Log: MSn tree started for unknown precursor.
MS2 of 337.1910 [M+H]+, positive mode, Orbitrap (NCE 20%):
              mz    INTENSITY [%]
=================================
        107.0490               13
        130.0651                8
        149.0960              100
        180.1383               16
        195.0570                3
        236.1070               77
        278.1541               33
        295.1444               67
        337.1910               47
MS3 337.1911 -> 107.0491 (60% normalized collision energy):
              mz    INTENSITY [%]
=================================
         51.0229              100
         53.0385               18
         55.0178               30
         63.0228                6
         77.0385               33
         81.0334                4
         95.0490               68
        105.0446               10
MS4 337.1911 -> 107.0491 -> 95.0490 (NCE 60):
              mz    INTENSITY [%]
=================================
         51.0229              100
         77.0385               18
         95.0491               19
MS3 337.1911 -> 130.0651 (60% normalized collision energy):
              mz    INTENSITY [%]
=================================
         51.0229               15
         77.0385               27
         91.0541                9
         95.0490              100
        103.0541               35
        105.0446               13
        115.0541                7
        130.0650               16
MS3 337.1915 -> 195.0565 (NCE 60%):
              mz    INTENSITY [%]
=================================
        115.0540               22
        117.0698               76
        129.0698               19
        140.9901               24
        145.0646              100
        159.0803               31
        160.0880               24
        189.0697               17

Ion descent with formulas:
C21H25N2O2+ -(C14H18N2O)-> C7H7O+ -(C)-> C6H7O+
C21H25N2O2+ -(C12H17NO2)-> C9H8N+
Composition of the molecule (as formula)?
C21H24N2O2
Structure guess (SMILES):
C(C(=O)N(C)Cc1cccc(OC(C)C)c1)c1c[nH]c2ccccc12
